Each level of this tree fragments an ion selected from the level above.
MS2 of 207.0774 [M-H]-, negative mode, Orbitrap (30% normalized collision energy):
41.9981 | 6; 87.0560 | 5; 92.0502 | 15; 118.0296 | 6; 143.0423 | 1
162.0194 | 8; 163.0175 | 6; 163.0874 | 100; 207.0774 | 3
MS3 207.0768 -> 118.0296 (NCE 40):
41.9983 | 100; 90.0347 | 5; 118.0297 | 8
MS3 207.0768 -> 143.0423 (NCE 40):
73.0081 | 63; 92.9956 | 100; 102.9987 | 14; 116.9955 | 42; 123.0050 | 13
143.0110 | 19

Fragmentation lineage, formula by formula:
C10H11N2O3- -(C3H7NO2)-> C7H4NO-
1. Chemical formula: C10H12N2O3
2. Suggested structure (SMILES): CN(C)C(=O)Nc1cccc(C(=O)O)c1
